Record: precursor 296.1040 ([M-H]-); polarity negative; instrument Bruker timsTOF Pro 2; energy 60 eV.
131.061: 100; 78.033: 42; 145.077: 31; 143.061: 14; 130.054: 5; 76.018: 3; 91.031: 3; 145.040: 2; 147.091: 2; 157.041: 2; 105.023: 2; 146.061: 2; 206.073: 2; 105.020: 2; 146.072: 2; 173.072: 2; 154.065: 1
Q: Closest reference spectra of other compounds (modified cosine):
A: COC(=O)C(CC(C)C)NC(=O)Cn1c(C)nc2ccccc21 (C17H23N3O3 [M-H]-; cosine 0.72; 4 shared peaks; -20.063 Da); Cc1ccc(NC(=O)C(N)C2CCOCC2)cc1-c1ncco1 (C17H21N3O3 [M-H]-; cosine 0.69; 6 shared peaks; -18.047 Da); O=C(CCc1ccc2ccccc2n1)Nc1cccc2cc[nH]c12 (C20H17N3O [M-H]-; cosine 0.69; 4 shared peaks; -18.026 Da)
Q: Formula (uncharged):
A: C16H15N3O3
Q: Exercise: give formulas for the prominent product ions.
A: 145.077 C9H9N2-, 131.061 C8H7N2-, 78.033 C5H4N-
Q: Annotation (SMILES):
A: c1(C(=O)O)cccc(C(=O)Nc2nccc(C)c2C2CC2)n1
